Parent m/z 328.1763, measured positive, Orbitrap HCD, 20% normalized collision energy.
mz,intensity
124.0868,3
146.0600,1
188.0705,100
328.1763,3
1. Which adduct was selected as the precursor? [M+H]+
2. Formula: C17H21N5O2
3. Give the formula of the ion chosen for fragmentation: C17H22N5O2+
4. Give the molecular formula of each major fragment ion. 188.0705 C11H10NO2+
5. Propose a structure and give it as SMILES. CCc1nc(C(C)NC(=O)c2ccc3c(c2)CCN3C(C)=O)n[nH]1
